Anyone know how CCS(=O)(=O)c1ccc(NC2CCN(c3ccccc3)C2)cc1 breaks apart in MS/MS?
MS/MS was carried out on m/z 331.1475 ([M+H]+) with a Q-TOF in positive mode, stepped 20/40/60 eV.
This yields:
* 146.097;999 C10H12N+
* 331.148;336 C18H23N2O2S+
* 77.039;247 C6H5+
* 104.050;242 C7H6N+
* 106.065;113 C7H8N+
* 144.081;101 C10H10N+
* 118.066;97 C8H8N+
* 117.060;63
* 91.054;54 C7H7+
* 130.065;51 C9H8N+
CCS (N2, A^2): 185.2
